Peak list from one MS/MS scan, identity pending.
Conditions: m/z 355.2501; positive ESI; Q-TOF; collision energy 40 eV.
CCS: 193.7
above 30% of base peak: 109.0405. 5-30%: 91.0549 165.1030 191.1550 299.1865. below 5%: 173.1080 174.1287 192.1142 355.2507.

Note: [M+H]+ assumed; M = 355.2501 - 1.0073 = 354.2428 Da.
How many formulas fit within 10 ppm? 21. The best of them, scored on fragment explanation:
C18H31FN4O2 -0.8 ppm, 93%
C19H35N2O2P -2.2 ppm, 93%
C21H30N4O +2.4 ppm, 94%
Fragment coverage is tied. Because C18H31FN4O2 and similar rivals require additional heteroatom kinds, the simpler C21H30N4O is chosen (+2.4 ppm; RDBE 9).
Given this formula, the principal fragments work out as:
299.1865 C17H23N4O+, loss of butene (C4H8)
191.1550 C12H19N2+, loss of C9H12N2O
174.1287 C12H16N+, loss of C9H15N3O
165.1030 C9H13N2O+, loss of C12H18N2
109.0405 C5H5N2O+, loss of C16H26N2
91.0549 C7H7+, loss of C14H24N4O; benzyl/tropylium
Here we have N-(1-benzyl-5-methylpyrrolidin-3-yl)-1-tert-butyl-5-methyl-1H-pyrazole-4-carboxamide, C21H30N4O, whose SMILES is Cc1c(C(=O)NC2CC(C)N(Cc3ccccc3)C2)cnn1C(C)(C)C.
